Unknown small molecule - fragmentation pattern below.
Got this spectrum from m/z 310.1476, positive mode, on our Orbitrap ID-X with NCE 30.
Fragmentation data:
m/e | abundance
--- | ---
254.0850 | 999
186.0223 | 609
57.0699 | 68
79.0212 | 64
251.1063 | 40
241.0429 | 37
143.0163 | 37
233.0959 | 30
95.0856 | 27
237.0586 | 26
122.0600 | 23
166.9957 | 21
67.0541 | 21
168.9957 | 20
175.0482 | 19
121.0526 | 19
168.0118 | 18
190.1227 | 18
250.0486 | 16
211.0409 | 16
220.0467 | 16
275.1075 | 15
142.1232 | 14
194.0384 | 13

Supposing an [M+H]+ ion, M works out to 310.1476 - 1.0073 = 309.1403 Da.
Of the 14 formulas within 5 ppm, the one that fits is C16H23NO3S (+1.5 ppm, RDBE 6).
Identify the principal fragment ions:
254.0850 C12H16NO3S+, loss of butene (C4H8)
186.0223 C7H8NO3S+, loss of C9H16
143.0163 C6H7O2S+, loss of C10H17NO
79.0212 C2H7OS+, loss of C14H17NO2
57.0699 C4H9+, loss of C12H15NO3S; butyl cation
Matched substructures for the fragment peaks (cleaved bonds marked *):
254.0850 *NC(=O)c1ccc(S(=O)(=O)C2CCCC2)cc1
186.0223 *NC(=O)c1ccc(S(*)(=O)=O)cc1
143.0163 *c1ccc(S(*)(=O)=O)cc1
57.0699 *C(C)(C)C
The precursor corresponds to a C16H23NO3S species with structure CC(C)(C)NC(=O)c1ccc(S(=O)(=O)C2CCCC2)cc1.
